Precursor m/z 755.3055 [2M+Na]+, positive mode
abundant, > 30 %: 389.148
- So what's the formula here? C21H22N2O4
- Can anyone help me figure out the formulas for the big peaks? 389.148 C21H22N2NaO4+
- Instrument: Bruker timsTOF Pro 2
- Energy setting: stepped 20/40/60 eV
- CCS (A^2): 259.3
